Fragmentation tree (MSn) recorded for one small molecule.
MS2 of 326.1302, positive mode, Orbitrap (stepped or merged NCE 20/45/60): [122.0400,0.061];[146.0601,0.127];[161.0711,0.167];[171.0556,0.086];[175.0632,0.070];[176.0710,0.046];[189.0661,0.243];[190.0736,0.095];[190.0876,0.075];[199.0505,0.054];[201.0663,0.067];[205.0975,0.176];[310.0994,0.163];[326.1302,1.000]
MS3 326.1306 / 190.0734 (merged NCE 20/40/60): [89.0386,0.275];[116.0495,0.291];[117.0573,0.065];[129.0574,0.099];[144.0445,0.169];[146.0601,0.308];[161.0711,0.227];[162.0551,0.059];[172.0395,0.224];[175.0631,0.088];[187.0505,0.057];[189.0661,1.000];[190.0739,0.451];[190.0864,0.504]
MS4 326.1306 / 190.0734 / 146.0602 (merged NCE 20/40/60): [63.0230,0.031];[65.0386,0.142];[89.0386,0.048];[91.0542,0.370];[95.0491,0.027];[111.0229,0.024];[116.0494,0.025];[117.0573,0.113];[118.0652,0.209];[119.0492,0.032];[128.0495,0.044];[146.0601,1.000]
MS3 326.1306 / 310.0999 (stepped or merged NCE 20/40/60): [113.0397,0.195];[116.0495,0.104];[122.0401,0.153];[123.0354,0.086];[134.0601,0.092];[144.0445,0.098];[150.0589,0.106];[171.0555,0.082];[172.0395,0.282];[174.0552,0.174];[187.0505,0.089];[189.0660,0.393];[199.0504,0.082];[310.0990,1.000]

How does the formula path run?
C18H17FN3O2+, minus CH4 gives C17H13FN3O2+
ADDUCT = [M+H]+
FORMULA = C18H16FN3O2
CLASS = Anisoles
SMILES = COc1cc2c(cc1OC)-c1[nH]nc(Nc3cccc(F)c3)c1C2
